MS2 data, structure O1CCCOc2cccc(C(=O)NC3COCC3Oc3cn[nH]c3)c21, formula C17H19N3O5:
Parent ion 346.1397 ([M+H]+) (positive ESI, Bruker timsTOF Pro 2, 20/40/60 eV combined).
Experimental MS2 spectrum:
m/z 107.0132, rel 3 | m/z 121.0655, rel 2 | m/z 136.0161, rel 7 | m/z 137.0235, rel 3 | m/z 149.0240, rel 15 | m/z 177.0556, rel 100 | m/z 246.1134, rel 3 | m/z 346.1406, rel 13
Ion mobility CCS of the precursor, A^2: 175.0
